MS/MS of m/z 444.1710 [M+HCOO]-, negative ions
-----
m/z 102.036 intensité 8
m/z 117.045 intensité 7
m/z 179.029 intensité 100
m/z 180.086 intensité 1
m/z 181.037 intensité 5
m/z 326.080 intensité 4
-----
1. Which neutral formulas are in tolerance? C20H25N5O2S (-0.2 ppm), C14H24F3N5O5 (-0.4 ppm), C9H25ClF3N9O3 (+1.8 ppm), C11H24F2N9O3P (+5.1 ppm), C17H35ClNO3PS (-9.0 ppm); 93 CHNOPSFCl formulas within 10 ppm
2. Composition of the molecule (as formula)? C20H25N5O2S
3. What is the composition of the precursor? C21H26N5O4S-
4. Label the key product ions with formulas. 179.029 C8H7N2OS-; 117.045 C7H5N2-; 102.036 C7H4N-
5. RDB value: 11
6. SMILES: Cc1cc(C2CCCN(C(=O)CCn3cnc4sc(C)c(C)c4c3=O)C2)n[nH]1
7. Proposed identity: 5,6-dimethyl-3-{3-[3-(3-methyl-1H-pyrazol-5-yl)piperidin-1-yl]-3-oxopropyl}-3H,4H-thieno[2,3-d]pyrimidin-4-one
8. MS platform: Bruker timsTOF Pro 2
9. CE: 60 eV
10. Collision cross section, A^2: 211.7
